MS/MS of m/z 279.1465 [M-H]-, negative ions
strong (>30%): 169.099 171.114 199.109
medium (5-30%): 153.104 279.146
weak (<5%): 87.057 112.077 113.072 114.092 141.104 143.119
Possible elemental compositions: C13H20N4O3 (+0.8 ppm), C12H25ClN2O3 (-5.7 ppm), C13H20F4N2 (-8.9 ppm); 12 CHNOPSFCl formulas within 10 ppm. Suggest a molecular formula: C13H20N4O3. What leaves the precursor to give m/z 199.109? C4H4N2. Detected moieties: amide; lactam; alcohol; imidazole. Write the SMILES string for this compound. CN(Cc1ncc[nH]1)C(=O)CN1CCCCC(O)C1=O. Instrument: Bruker timsTOF Pro 2. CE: stepped 20/40/60 eV. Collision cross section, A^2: 162.4.
